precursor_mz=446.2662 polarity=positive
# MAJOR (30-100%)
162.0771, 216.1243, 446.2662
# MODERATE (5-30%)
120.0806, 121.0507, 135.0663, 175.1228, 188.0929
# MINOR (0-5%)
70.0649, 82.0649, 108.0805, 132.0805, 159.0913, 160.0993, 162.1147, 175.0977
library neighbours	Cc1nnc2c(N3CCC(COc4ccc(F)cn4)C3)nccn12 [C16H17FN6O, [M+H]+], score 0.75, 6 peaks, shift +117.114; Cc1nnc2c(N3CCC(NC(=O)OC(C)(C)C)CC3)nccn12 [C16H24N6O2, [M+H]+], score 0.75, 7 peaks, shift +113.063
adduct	[M+H]+
candidate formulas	C25H31N7O (-0.2 ppm), C27H34F3NO (-0.7 ppm), C24H41ClFNOS (+1.8 ppm), C18H37F2N3O7 (-2.3 ppm), C22H37F2N3O2S (+3.3 ppm); 46 CHNOPSFCl formulas within 5 ppm
formula	C25H31N7O
fragments	216.1243 C11H14N5+; 188.0929 C9H10N5+; 175.1228 C11H15N2+; 162.0771 C7H8N5+; 135.0663 C6H7N4+; 121.0507 C5H5N4+; 120.0806 C8H10N+; 70.0649 C4H8N+
rdbe	14
smiles	Cc1nnc2ccc(N3CCC(OCC#CCN4CCN(c5ccccc5)CC4)CC3)nn12
name	1-{4-[(1-{3-methyl-[1,2,4]triazolo[4,3-b]pyridazin-6-yl}piperidin-4-yl)oxy]but-2-yn-1-yl}-4-phenylpiperazine
instrument	Orbitrap ID-X
collision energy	stepped or merged NCE 20/45/60
